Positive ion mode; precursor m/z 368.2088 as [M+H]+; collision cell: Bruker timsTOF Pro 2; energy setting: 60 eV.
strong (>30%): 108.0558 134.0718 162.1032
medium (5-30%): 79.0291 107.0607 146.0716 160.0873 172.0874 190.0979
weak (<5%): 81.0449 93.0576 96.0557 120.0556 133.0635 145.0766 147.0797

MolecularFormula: C20H25N5O2
Which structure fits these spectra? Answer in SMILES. Cc1ccc(NC(=O)CN(C)C(=O)C2CCN(c3cnccn3)CC2)cc1
